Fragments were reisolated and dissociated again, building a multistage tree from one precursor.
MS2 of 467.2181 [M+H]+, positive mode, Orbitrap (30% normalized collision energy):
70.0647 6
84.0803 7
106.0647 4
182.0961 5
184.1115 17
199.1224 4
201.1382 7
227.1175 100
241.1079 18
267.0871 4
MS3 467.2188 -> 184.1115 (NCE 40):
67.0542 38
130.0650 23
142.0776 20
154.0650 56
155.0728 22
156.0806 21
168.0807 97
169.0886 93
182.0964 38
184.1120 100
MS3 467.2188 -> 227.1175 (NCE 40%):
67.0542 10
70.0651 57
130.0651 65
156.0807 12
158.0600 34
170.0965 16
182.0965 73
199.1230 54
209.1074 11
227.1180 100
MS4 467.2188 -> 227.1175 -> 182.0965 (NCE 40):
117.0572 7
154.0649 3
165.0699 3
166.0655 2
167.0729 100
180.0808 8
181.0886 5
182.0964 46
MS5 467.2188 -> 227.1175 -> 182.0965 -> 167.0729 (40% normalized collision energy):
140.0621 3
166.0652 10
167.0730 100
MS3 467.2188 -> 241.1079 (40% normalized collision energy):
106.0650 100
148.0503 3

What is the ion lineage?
C27H27N6O2+ -(C14H13N5O2)-> C13H14N+
C27H27N6O2+ -(C13H12N4O)-> C14H15N2O+ -(CH3NO)-> C13H12N+ -(CH3)-> C12H9N+
C27H27N6O2+ -(C14H14N2O)-> C13H13N4O+
Which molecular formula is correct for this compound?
C27H26N6O2
Elucidated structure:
O=C(Nc1cccc(Cn2nc3ccccn3c2=O)c1)N1CCCC(c2cc3ccccc3[nH]2)C1
